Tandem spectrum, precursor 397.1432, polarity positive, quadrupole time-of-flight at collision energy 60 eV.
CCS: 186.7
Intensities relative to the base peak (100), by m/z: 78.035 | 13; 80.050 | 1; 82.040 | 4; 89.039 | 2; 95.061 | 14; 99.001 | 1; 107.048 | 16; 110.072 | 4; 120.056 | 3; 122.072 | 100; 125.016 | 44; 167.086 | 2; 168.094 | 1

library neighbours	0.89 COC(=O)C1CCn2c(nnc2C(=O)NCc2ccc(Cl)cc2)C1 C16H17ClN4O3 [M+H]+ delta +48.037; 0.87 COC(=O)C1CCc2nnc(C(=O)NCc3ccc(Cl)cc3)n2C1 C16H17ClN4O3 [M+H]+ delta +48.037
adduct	[M+H]+
formula	C21H21ClN4O2
smiles	c1nnc(C2(NC(=O)Cc3cccc(OCc4ccc(Cl)cc4)c3)CCC2)[nH]1
